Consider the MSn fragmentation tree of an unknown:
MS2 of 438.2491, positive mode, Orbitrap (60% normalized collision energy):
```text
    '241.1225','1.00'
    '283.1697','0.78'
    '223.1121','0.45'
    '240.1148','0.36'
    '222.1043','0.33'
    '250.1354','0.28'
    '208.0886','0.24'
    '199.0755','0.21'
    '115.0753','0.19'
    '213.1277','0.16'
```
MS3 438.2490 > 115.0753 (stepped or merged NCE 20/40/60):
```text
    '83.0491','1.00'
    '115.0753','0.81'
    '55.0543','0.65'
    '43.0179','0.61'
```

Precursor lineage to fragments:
C23H36NO7+ -(C17H25NO5)-> C6H11O2+
1. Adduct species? [M+NH4]+
2. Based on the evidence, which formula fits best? C23H32O7
3. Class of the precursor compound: Lipids and lipid-like molecules > Prenol lipids > Diterpenoids
4. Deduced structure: COC(=O)C1(C)CCC(O)C2(C)c3c(O)cc(C(C)C)cc3C(O)C(OC(C)=O)C12
